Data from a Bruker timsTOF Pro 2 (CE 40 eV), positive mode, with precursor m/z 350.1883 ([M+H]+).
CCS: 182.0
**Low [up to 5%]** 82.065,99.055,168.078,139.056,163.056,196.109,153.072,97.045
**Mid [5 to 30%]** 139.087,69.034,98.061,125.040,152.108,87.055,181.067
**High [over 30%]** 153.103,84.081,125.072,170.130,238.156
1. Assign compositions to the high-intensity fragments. 238.156 C12H20N3O2+; 170.130 C8H16N3O+; 84.081 C5H10N+
2. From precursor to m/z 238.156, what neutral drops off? C6H5FO
3. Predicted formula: C18H24FN3O3
4. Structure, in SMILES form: O=C(CCCOc1ccc(F)cc1)N1CCC(N2CCNC2=O)CC1
